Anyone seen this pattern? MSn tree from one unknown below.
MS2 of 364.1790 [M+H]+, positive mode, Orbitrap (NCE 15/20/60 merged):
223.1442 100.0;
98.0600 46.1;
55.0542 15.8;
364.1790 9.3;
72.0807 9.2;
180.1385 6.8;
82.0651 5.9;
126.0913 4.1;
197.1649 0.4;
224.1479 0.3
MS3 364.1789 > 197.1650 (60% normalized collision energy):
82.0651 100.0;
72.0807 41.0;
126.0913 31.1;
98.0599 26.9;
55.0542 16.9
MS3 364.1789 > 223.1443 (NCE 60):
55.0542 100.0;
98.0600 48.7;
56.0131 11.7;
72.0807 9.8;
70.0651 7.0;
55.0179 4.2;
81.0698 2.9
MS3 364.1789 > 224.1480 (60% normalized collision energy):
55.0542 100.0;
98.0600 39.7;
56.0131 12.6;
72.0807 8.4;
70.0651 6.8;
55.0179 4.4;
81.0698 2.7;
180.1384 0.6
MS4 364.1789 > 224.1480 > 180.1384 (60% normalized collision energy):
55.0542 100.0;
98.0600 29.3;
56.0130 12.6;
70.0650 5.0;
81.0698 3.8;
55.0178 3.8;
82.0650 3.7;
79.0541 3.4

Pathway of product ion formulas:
C19H27ClN3O2+ -(C8H6ClNO)-> C11H21N2O+
C19H27ClN3O2+ -(C7H8ClN)-> C12H19N2O2+
Give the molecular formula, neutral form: C19H26ClN3O2. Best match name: N-(5-CHLORO-2-METHYLPHENYL)-4-[2-OXO-2-(PYRROLIDIN-1-YL)ETHYL]PIPERIDINE-1-CARBOXAMIDE. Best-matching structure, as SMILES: C(=O)(Nc1cc(Cl)ccc1C)N1CCC(CC(=O)N2CCCC2)CC1.
